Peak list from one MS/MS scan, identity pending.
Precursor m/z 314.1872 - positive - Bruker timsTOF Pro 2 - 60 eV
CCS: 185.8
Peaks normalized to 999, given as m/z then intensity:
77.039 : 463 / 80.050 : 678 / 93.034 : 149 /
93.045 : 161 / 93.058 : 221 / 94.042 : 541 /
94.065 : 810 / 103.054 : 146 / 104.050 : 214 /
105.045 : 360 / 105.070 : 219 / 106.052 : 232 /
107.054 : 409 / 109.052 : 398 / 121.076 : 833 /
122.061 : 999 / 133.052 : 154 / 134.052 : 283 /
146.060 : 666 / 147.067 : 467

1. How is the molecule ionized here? [M+H]+
2. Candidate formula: C18H23N3O2
3. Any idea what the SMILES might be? CC(C)Oc1ccc(N(C)C(=O)C2CC2c2cnn(C)c2)cc1
